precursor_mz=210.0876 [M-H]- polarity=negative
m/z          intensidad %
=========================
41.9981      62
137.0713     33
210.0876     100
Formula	C9H13N3O3
Fragments	137.0713 C7H9N2O-; 41.9981 CNO-
Diagnostic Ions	41.9981 = cyanate
Rdbe	5
Groups	carboxylic acid
Smiles	O=C(O)Cn1nc2n(c1=O)CCCCC2
Instrument	Orbitrap ID-X
Collision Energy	NCE 20%
